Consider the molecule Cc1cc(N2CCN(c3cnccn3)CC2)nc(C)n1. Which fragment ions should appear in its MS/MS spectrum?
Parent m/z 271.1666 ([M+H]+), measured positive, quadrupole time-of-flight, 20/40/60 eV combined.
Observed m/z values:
strong (>30%): 271.1680 [C14H19N6+]
medium (5-30%): 79.0296 [C4H3N2+] 109.0765 [C6H9N2+] 123.0902 148.0873 [C8H10N3+] 150.1030 [C8H12N3+]
weak (<5%): 83.0609 [C4H7N2+] 107.0608 [C6H7N2+] 133.0642 [C7H7N3+]
CCS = 168.4
